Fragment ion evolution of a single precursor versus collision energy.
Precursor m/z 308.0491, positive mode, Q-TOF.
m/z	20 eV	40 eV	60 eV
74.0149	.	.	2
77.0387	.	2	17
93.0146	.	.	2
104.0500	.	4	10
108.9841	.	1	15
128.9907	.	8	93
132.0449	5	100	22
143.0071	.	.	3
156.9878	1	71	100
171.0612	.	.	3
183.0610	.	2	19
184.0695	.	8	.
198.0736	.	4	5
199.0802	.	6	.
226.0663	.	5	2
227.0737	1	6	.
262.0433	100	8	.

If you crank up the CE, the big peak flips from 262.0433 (C14H10ClFNO+) to 156.9878 (C7H3ClFO+).
Anyone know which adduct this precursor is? [M+H]+
Proposed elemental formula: C15H11ClFNO3
What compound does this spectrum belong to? 2-[3-(2-chloro-4-fluorobenzamido)phenyl]acetic acid
Q: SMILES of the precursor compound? O=C(O)Cc1cccc(NC(=O)c2ccc(F)cc2Cl)c1
